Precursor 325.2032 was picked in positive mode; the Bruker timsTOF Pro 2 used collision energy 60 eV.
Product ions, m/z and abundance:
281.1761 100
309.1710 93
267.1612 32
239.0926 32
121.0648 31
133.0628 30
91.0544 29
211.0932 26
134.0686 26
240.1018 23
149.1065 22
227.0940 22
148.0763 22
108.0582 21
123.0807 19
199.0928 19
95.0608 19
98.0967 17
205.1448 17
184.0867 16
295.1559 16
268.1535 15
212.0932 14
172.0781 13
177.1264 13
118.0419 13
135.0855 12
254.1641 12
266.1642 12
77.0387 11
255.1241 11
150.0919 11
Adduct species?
[M+H]+
Deduce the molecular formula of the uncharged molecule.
C19H24N4O
Structure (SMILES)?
COc1ccc2c(c1)CN(c1cc(N3CCCC(C)C3)ncn1)C2
